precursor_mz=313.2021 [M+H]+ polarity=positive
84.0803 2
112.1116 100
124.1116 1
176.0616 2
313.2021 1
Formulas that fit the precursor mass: C14H29FO6 (0.0 ppm), C18H24N4O (-0.6 ppm), C13H24F4N4 (+3.6 ppm); 11 CHNOPSFCl formulas within 5 ppm
Top-ranked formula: C18H24N4O
m/z 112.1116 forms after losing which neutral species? C11H11N3O
What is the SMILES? C1CCN(CC)C1CNCc1cccc(Oc2ncccn2)c1
Instrument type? Orbitrap ID-X
Energy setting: NCE 30%
